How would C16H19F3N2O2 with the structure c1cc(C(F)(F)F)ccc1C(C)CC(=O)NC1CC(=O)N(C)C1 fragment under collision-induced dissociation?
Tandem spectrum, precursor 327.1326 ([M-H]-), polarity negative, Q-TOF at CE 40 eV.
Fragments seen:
mz,intensity,formula
167.0680,999,C10H9F2-
198.0299,698,C10H5F3O-
213.0538,405,C11H8F3O-
185.0596,346,
145.0279,308,C7H4F3-
145.0241,285,
230.0846,238,
230.0790,175,C14H10F2N-
CCS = 179.6
